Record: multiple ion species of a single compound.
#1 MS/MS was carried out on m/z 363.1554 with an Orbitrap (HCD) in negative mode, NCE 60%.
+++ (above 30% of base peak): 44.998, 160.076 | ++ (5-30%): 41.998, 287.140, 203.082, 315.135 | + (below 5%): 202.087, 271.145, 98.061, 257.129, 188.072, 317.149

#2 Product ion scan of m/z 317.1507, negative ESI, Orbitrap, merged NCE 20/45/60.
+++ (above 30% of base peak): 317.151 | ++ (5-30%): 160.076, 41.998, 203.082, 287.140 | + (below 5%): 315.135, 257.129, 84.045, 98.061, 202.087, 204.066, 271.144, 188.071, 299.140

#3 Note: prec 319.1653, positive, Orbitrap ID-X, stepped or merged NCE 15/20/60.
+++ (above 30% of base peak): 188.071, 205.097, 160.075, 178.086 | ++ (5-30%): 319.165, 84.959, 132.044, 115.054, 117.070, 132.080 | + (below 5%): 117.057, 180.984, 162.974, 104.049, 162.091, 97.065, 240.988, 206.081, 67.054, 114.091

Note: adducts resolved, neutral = 318.1572 from 363.1554 as [M+HCOO]-; 318.1580 from 317.1507 as [M-H]-; 318.1580 from 319.1653 as [M+H]+.
Q: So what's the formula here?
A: C17H22N2O4
Q: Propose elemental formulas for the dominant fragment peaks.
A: from the [M-H]- precursor, 287.140 C16H19N2O3-; 257.129 C15H17N2O2-; 203.082 C11H11N2O2-; 160.076 C10H10NO-; 41.998 CNO-
Q: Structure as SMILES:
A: O=C(NC1(CO)CCOCC1)c1cccc(N2CCCC2=O)c1
